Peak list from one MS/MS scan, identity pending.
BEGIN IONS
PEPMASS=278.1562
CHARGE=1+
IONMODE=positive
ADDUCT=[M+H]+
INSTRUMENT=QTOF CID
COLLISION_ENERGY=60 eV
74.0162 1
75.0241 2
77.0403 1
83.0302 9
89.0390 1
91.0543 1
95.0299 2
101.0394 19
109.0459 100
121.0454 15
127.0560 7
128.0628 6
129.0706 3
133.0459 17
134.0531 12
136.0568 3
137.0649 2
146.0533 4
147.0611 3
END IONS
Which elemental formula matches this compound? C16H20FNO2. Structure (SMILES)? O=C(NCC1(c2cccc(F)c2)CC1)C1CCOCC1.
